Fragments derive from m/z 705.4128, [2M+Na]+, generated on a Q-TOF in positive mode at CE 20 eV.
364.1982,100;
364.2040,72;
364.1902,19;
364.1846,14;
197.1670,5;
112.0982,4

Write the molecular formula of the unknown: C20H27N3O2. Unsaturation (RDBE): 9. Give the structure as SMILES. CCN(CC)C(=O)C1CCN(Cc2cc(-c3ccccc3)on2)CC1.
